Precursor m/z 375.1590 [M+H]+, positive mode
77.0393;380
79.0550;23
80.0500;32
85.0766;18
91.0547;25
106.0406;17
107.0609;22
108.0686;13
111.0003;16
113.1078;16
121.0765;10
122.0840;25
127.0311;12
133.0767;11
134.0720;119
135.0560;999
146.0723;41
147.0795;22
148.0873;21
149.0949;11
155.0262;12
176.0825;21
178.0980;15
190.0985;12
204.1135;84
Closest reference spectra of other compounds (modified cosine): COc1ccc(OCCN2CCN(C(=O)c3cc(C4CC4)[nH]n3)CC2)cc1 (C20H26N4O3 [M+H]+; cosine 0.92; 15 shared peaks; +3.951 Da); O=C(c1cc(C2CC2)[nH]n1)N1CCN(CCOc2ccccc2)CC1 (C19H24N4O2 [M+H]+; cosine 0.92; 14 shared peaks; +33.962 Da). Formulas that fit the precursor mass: C14H26ClF3N4S (-0.4 ppm), C10H25ClFN8O2P (+1.8 ppm), C19H23ClN4O2 (+2.1 ppm), C11H27ClN6O4S (+3.8 ppm), C13H23F4N4O2P (+6.0 ppm); 102 CHNOPSFCl formulas within 10 ppm. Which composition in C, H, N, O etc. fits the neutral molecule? C19H23ClN4O2. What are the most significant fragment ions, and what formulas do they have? 135.0560 C7H7N2O+; 134.0720 C7H8N3+; 77.0393 C6H5+. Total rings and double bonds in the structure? 10. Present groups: amide; tertiary amine; benzene ring; piperazine; pyrazole; aryl chloride. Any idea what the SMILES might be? O=C(c1cc(C2CC2)[nH]n1)N1CCN(CCOc2ccc(Cl)cc2)CC1. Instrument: Bruker timsTOF Pro 2. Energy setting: 60 eV. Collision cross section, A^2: 200.0.
